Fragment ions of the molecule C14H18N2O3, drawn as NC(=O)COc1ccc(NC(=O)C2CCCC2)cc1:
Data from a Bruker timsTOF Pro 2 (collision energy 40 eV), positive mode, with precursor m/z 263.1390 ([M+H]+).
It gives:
intense [over 30%]	69.070	94.065	109.052	122.061
moderate [5 to 30%]	77.039	80.050	92.050	97.065	108.045	120.044
faint [up to 5%]	206.118
CCS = 166.0
